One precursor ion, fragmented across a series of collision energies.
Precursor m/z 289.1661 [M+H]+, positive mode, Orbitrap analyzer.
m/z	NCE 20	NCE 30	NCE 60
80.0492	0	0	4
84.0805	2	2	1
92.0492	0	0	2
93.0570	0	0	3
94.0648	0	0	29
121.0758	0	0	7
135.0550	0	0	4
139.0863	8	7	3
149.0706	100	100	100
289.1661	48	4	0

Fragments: 149.0706 C8H9N2O+; 94.0648 C6H8N+
Formula: C15H20N4O2
Smiles: CN(C)c1ccc(C(=O)N2CCN(C3CC3)C(=O)C2)cn1
